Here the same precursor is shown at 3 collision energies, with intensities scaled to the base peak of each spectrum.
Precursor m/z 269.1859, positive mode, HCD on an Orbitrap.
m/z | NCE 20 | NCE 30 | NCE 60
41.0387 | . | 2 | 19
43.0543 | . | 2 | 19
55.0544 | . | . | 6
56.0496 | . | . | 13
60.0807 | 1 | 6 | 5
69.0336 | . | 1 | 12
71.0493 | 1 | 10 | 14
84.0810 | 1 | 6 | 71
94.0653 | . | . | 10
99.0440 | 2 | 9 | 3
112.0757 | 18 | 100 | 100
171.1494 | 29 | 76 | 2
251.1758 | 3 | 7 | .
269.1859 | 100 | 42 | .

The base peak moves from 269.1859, C14H25N2O3+, at the lowest energy to 112.0757, C6H10NO+, at the highest.
Adduct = [M+H]+
Fragments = 171.1494 C9H19N2O+; 112.0757 C6H10NO+; 94.0653 C6H8N+; 84.0810 C5H10N+; 71.0493 C4H7O+; 69.0336 C4H5O+; 56.0496 C3H6N+; 43.0543 C3H7+
Formula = C14H24N2O3
Smiles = CCCNC(=O)C1CCN(C(=O)C2CCOC2)CC1
